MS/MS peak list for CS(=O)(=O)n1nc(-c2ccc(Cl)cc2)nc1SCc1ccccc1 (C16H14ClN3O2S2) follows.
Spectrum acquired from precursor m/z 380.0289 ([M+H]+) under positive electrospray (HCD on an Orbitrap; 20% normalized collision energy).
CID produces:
strong (>30%): 91.054 [C7H7+] 302.051 [C15H13ClN3S+]
medium (5-30%): 301.043 [C15H12ClN3S+] 380.029 [C16H15ClN3O2S2+]
weak (<5%): 317.038
